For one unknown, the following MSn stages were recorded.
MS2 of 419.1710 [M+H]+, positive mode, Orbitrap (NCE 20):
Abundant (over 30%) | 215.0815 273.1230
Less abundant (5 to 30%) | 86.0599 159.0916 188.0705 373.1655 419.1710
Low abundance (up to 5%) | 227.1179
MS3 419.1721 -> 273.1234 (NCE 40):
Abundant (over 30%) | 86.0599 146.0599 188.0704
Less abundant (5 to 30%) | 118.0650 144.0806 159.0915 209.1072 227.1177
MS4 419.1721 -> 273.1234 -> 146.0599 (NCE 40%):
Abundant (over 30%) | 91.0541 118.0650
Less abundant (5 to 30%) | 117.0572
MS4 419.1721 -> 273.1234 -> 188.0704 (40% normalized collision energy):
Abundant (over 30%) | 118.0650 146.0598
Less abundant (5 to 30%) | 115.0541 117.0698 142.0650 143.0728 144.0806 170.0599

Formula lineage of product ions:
C23H23N4O4+ -(C8H6N2O)-> C15H17N2O3+ -(C4H7NO)-> C11H10NO2+
Formula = C23H22N4O4
Class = Organic acids and derivatives / Carboxylic acids and derivatives
Smiles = O=C(CCCn1cnc2ccccc2c1=O)NC(Cc1c[nH]c2ccccc12)C(=O)O
